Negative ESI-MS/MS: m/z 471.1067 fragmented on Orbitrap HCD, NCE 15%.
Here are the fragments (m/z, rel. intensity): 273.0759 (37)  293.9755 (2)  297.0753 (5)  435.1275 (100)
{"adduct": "[M+Cl]-", "formula": "C21H24O10", "np_class": "Shikimates and Phenylpropanoids > Flavonoids", "groups": "ketone; phenol; alcohol; glycoside; benzene ring", "smiles": "O=C(CCc1ccc(O)cc1)c1c(O)cc(OC2OC(CO)C(O)C(O)C2O)cc1O", "name": "Trilobatin", "reported_from": "Lithocarpus polystachyus, Lithocarpus litseifolius, Lithocarpus pachyphyllus and others"}
